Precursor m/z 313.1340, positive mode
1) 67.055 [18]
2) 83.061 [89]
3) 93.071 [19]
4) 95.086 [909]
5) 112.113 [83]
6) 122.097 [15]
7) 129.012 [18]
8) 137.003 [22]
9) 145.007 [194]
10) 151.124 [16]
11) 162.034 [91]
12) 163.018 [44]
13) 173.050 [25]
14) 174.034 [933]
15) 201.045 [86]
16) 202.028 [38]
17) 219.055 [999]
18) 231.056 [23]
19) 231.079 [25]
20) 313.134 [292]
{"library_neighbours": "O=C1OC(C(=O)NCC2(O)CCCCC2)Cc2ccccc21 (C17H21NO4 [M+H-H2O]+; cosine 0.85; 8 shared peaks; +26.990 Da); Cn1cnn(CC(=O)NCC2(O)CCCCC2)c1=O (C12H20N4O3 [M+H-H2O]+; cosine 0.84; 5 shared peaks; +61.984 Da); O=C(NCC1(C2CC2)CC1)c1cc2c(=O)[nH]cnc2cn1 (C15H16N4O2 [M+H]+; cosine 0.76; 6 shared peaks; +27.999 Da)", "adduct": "[M+H-H2O]+", "neutral_mass": "330.1362", "formula": "C13H22N4O4S", "fragments": "219.055 C6H11N4O3S+, 145.007 C4H5N2O2S+, 95.086 C7H11+", "smiles": "Cn1cc(S(=O)(=O)NCC(=O)NCC2(O)CCCCC2)cn1", "instrument": "Bruker timsTOF Pro 2", "collision_energy": "20 eV", "ccs": "177.7"}
